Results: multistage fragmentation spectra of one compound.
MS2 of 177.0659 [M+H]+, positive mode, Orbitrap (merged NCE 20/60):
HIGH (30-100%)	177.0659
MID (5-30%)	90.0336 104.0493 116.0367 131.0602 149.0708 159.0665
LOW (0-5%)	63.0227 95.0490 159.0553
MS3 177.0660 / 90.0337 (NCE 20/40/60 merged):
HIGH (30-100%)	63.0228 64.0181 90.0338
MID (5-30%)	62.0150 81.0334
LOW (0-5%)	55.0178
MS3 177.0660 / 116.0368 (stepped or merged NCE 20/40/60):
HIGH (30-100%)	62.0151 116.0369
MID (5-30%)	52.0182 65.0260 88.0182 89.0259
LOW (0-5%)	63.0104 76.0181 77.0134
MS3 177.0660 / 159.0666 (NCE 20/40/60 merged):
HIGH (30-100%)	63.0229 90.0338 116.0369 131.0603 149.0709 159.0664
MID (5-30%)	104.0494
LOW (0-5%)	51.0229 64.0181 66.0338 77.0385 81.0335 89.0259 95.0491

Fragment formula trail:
C9H9N2O2+, minus C2H5O2 gives C7H4N2+
Neutral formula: C9H8N2O2
Annotation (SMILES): Cn1cnc2c(C(=O)O)cccc21
